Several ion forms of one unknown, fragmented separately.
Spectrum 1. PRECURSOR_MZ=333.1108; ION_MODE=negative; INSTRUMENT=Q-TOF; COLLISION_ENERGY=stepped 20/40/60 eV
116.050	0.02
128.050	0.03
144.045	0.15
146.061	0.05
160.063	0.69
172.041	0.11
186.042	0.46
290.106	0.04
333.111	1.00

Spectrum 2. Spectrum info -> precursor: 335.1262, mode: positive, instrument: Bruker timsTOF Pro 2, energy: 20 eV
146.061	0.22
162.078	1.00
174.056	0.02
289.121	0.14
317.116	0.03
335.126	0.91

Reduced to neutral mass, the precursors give 334.1181 from 333.1108 as [M-H]-, 334.1189 from 335.1262 as [M+H]+.
formula	C17H14N6O2
fragments	from the [M+H]+ precursor, 317.116 C17H13N6O+, 289.121 C16H13N6+, 162.078 C7H8N5+, 146.061 C9H8NO+
smiles	O=C1CC(C(=O)Nc2nnc(-c3ccccn3)[nH]2)c2ccccc2N1
name	2-oxo-N-[5-(pyridin-2-yl)-4H-1,2,4-triazol-3-yl]-1,2,3,4-tetrahydroquinoline-4-carboxamide
